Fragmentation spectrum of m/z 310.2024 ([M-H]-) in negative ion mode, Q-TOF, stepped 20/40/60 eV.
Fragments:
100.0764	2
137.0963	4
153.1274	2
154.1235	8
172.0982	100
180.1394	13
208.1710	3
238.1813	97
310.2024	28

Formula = C17H29NO4
Groups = carboxylic acid; amide
Smiles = CC1CCCC(CC(=O)N(CCC(=O)O)C2CCOCC2)C1
